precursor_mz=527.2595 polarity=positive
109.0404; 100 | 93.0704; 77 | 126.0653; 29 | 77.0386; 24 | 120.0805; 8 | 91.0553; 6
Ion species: [2M+H]+. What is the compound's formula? C13H17N3O3. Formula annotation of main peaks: 126.0653 C5H8N3O+; 109.0404 C5H5N2O+; 93.0704 C7H9+. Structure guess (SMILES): C1C(C(=O)O)CC2CC(NC(=O)c3n[nH]cc3C)C12. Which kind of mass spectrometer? Bruker timsTOF Pro 2. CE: 60 eV. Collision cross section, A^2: 229.9.
